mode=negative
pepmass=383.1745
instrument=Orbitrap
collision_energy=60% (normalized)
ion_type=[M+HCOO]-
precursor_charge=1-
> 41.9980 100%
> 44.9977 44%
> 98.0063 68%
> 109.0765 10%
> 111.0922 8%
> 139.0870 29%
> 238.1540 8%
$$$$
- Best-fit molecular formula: C16H26N4O2S
- Major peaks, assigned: 238.1540 C12H20N3O2-, 139.0870 C7H11N2O-, 111.0922 C6H11N2-, 109.0765 C6H9N2-, 98.0063 C4H4NS-, 41.9980 CNO-
- SMILES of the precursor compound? CC(C)(C)NC(=O)N1CCC(CNC(=O)Nc2cccs2)CC1
